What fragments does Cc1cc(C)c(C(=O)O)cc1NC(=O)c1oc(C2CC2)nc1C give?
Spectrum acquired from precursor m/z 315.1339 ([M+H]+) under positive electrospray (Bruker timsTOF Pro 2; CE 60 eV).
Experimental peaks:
strong (>30%): 94.0658 [C6H8N+]
medium (5-30%): 77.0395 [C6H5+] 91.0553 [C7H7+] 103.0550 [C8H7+] 117.0585 [C8H7N+] 120.0815 [C8H10N+] 122.0608 [C7H8NO+] 124.0761 [C7H10NO+] 131.0735 [C9H9N+] 136.0760 [C8H10NO+] 156.0816 164.0711 [C9H10NO2+]
Collision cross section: 172.9
